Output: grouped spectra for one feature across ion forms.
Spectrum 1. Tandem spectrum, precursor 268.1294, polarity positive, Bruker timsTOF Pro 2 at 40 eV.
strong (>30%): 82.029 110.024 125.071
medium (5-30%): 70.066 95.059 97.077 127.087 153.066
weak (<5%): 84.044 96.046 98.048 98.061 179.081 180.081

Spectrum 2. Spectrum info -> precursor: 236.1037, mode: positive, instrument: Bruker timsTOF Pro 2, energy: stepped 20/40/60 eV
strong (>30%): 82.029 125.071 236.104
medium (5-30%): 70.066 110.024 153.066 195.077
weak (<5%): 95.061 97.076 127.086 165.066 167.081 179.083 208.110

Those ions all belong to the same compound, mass 267.1221 from 268.1294 as [M+H]+, 267.1226 from 236.1037 as [M+H-CH3OH]+.
1. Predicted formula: C12H17N3O4
2. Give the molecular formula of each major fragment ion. from the [M+H-CH3OH]+ precursor, 153.066 C7H9N2O2+; 125.071 C6H9N2O+; 110.024 C5H4NO2+; 82.029 C4H4NO+; 70.066 C4H8N+
3. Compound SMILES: COCCN1CCN(C(=O)c2cc(C)no2)CC1=O
